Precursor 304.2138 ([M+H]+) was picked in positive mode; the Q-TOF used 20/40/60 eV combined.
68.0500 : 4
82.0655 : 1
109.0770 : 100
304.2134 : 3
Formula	C16H25N5O
Name	(2S,3S)-1-[(1,5-dimethyl-1H-pyrazol-4-yl)methyl]-3-(5-ethyl-1,3,4-oxadiazol-2-yl)-2-methylpiperidine
Smiles	C(C)c1nnc(C2CCCN(Cc3cnn(C)c3C)C2C)o1
